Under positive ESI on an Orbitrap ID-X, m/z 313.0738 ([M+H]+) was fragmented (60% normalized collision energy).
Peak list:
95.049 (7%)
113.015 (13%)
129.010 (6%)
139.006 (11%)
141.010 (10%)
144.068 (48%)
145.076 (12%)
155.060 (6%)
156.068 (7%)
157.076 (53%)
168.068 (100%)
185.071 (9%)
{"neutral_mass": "312.0666", "precursor_ion": "C17H14ClN2O2+", "fragments": "168.068 C11H8N2+; 157.076 C10H9N2+; 144.068 C9H8N2+", "formula": "C17H13ClN2O2", "rdbe": "12", "groups": "amide, benzene ring, pyridine, aryl chloride", "smiles": "O=C(COc1ccc(Cl)cc1)Nc1cccc2cccnc12"}
